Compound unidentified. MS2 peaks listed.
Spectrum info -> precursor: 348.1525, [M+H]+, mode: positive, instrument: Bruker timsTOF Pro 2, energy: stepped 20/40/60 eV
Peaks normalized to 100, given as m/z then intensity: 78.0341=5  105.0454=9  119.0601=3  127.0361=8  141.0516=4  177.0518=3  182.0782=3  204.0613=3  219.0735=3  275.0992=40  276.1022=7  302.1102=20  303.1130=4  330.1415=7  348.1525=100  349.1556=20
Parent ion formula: C18H20F2N3O2+
Write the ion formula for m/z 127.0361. C7H5F2+
Loss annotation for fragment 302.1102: C2H6O
Proposed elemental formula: C18H19F2N3O2
Detected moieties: amide, benzene ring, pyridine, morpholine, aryl fluoride
Best-matching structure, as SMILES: CCNC(=O)c1cc(N2CCOC(c3ccc(F)c(F)c3)C2)ccn1
